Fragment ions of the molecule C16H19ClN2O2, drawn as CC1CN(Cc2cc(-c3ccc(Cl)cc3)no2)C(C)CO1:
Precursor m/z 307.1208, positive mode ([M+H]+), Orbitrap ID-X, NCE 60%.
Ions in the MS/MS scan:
42.034   36 (C2H4N+); 70.065   76 (C4H8N+)
71.073   5 (C4H9N+); 72.080   5 (C4H10N+)
84.080   5 (C5H10N+); 86.060   5 (C4H8NO+)
98.096   5 (C6H12N+); 110.096   15 (C7H12N+)
128.107   100 (C7H14NO+); 138.010   15
164.026   11 (C9H7ClN+); 192.021   4 (C10H7ClNO+)
